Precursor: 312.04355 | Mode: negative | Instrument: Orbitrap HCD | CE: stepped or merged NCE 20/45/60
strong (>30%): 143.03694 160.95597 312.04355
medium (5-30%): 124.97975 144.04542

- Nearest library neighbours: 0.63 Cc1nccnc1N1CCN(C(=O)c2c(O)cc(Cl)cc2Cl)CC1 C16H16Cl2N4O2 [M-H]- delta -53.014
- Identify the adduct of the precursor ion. [M-H]-
- Monoisotopic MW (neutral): 313.0506
- Give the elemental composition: C17H12ClNO3
- Which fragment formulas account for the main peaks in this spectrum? 144.04542 C9H6NO-; 143.03694 C9H5NO-
- Which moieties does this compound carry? ester; benzene ring; pyridine; aryl chloride
- Molecular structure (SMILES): O=C(OCc1ccc(Cl)cc1)c1cc(=O)[nH]c2ccccc12
